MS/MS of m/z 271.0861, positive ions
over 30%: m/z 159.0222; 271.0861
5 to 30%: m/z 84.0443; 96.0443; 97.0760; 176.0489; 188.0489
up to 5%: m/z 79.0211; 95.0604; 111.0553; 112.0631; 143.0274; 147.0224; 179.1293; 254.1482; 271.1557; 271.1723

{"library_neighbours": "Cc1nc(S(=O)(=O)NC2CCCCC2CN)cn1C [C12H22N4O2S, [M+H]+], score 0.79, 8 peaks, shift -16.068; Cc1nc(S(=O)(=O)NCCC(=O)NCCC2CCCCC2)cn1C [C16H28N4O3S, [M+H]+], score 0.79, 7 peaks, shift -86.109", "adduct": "[M+H]+", "formula": "C10H14N4O3S", "rdbe": "6", "smiles": "Cc1nn(C)cc1S(=O)(=O)NCc1ocnc1C", "instrument": "Orbitrap ID-X", "collision_energy": "NCE 20"}
